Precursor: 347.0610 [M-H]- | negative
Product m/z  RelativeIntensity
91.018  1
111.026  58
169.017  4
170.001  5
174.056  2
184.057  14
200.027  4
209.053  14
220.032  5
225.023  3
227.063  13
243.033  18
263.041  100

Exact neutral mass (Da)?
348.0677
Candidate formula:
C17H14ClFN2O3
Assign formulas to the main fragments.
169.017 C7H6ClN2O-; 111.026 C6H4FO-
Structure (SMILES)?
NC(=O)c1ccc(Cl)c(NC(=O)C2(Oc3ccccc3F)CC2)c1
Which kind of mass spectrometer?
Bruker timsTOF Pro 2
CE:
40 eV
Collision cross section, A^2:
180.6
